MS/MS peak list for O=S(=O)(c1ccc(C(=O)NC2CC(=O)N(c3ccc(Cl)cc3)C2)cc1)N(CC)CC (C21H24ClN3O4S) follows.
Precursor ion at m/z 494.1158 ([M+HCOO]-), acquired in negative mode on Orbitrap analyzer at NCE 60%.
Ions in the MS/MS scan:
+++, above 30% of base peak:
192.0211	184.0426	41.9980 [CNO-]
++, 5-30%:
312.0655	255.0799	209.0375	193.0170 [C9H6ClN2O-]	165.9961 [C7H4NO2S-]	150.0107	139.9929	136.0430	126.0109	117.0211	64.9698 [HO2S-]
